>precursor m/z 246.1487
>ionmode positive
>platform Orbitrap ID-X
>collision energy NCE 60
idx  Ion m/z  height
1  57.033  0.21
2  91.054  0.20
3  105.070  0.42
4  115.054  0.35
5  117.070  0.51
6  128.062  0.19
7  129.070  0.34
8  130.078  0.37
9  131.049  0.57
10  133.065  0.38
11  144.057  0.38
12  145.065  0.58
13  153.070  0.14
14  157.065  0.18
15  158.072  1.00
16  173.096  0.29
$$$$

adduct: [M+H]+
formula: C15H19NO2
smiles: CCC(=O)NCC1CC1c1cccc2c1CCO2
name: Tasimelteon
